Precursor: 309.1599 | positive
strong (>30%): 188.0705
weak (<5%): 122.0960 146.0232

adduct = [M+H]+
formula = C19H20N2O2
precursor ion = C19H21N2O2+
fragments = 188.0705 C11H10NO2+
groups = amide; benzene ring
smiles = Cc1ccc(NC(=O)c2ccccc2NC(=O)C2CC2)cc1C
instrument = Orbitrap ID-X
collision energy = NCE 20
